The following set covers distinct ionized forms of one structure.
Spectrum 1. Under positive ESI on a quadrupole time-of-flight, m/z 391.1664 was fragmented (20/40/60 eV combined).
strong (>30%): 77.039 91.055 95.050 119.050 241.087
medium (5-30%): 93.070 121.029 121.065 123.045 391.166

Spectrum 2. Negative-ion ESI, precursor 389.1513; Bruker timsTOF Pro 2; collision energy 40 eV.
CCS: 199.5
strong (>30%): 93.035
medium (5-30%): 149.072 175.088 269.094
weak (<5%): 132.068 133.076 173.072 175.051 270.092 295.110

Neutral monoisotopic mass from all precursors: 390.1591 from 391.1664 as [M+H]+; 390.1586 from 389.1513 as [M-H]-.
Molecular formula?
C23H22N2O4
Main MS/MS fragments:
from the [M-H]- precursor, 295.110 C17H15N2O3-; 269.094 C15H13N2O3-; 175.051 C9H7N2O2-; 149.072 C8H9N2O-; 93.035 C6H5O-
Structure, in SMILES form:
CC(=O)Nc1ccc(NC(=O)c2ccccc2OCCOc2ccccc2)cc1
Title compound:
N-(4-acetamidophenyl)-2-(2-phenoxyethoxy)benzamide
